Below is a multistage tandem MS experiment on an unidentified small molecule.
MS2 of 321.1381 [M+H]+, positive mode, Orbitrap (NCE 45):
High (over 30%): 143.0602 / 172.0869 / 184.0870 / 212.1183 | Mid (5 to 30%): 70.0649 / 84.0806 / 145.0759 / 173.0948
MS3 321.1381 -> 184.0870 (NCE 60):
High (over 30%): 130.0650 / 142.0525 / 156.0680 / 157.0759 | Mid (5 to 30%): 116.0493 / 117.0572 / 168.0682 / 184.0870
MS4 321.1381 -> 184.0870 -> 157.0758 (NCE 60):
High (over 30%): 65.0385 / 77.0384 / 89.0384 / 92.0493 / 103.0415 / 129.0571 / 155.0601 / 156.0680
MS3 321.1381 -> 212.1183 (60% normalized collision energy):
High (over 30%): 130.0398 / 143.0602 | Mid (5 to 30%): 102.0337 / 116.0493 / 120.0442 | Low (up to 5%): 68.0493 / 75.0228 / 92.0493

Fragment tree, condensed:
C15H21N4O2S+ -(C4H11NO2S)-> C11H10N3+ -(CHN)-> C10H9N2+
C15H21N4O2S+ -(C2H7NO2S)-> C13H14N3+
formula	C15H20N4O2S
smiles	Cc1nc2ccccc2nc1N1CCC(N(C)S(C)(=O)=O)C1
